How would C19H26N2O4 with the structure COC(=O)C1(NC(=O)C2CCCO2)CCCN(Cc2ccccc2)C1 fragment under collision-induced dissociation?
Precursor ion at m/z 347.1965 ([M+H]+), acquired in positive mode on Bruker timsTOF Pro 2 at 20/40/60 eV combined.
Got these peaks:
Peak m/z	int
65.0386	2
71.0494	2
91.0543	95
170.0833	3
232.1334	11
240.1235	3
287.1750	9
347.1972	100
